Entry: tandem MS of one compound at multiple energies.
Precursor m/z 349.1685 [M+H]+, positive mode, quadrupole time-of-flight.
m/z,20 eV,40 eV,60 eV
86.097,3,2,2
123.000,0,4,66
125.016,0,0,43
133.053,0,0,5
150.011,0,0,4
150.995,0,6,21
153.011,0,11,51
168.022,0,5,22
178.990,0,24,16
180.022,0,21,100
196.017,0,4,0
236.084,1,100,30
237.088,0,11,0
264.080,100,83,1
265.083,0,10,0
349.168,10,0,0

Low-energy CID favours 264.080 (C14H15ClNO2+), whereas high-energy CID favours 180.022 (C9H7ClNO+).
{"fragments": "264.080 C14H15ClNO2+, 236.084 C13H15ClNO+, 180.022 C9H7ClNO+, 178.990 C9H4ClO2+, 168.022 C8H7ClNO+, 153.011 C8H6ClO+, 150.995 C8H4ClO+, 125.016 C7H6Cl+", "formula": "C19H25ClN2O2", "smiles": "O=C(Cc1c(Cl)cccc1C(=O)N1CCCCC1)N1CCCCC1", "name": "2-[2-chloro-6-(piperidine-1-carbonyl)phenyl]-1-(piperidin-1-yl)ethan-1-one"}
